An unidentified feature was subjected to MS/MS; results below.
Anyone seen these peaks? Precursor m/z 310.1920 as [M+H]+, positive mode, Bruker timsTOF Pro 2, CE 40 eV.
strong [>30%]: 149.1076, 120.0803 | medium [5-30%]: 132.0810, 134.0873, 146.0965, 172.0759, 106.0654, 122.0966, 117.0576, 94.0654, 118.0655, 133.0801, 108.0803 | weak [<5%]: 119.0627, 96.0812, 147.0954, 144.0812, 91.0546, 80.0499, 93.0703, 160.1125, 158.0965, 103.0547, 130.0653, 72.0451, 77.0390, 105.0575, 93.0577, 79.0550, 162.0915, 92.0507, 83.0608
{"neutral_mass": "309.1841", "precursor_ion": "C19H24N3O+", "fragments": "172.0759 C11H10NO+, 149.1076 C9H13N2+, 146.0965 C10H12N+, 132.0810 C9H10N+, 120.0803 C8H10N+", "formula": "C19H23N3O", "rdbe": "10", "groups": "amide, tertiary amine, benzene ring", "name": "N-(2,3-dihydro-1H-inden-5-yl)-2-{1-methyl-1H,2H,3H,4H-pyrrolo[1,2-a]pyrazin-2-yl}acetamide", "smiles": "CC1c2cccn2CCN1CC(=O)Nc1ccc2c(c1)CCC2"}
